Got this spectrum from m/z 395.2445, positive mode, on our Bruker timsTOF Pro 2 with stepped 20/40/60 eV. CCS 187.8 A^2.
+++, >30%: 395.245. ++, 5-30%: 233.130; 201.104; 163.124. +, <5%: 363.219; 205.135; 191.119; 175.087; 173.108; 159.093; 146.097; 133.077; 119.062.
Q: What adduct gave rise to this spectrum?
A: [M+H]+
Q: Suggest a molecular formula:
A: C23H30N4O2
Q: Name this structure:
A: 3-(1-{1-[1-(2-methoxyethyl)-1H-pyrazol-5-yl]bicyclo[2.1.1]hexane-5-carbonyl}piperidin-4-yl)pyridine
Q: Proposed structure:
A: C1CC(c2cccnc2)CCN1C(=O)C1C2CCC1(c1ccnn1CCOC)C2
